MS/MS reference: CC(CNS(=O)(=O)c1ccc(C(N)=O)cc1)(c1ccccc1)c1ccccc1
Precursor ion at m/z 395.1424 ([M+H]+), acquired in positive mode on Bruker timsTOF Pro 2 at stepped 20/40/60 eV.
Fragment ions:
strong (>30%): 91.055 117.070 [C9H9+] 195.117 [C15H15+]
medium (5-30%): 103.018 [C7H3O+] 115.055 [C9H7+] 120.044 [C7H6NO+] 201.032 [C7H9N2O3S+]
weak (<5%): 132.082 [C9H10N+] 133.088 [C9H11N+] 152.062 165.071 [C13H9+] 166.078 [C13H10+] 167.085 [C13H11+] 184.005
